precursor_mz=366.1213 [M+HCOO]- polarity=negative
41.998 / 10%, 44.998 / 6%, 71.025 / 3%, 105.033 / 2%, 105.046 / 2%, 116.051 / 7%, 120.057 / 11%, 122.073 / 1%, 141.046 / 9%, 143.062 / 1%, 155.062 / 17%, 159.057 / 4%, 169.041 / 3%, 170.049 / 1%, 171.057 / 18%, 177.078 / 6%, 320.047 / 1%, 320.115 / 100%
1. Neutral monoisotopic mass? 321.1226
2. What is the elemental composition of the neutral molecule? C17H15N5O2
3. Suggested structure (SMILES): Cn1cccc1-c1noc(CNC(=O)c2ccc3[nH]ccc3c2)n1
4. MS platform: Orbitrap ID-X
5. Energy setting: NCE 15/20/60 merged
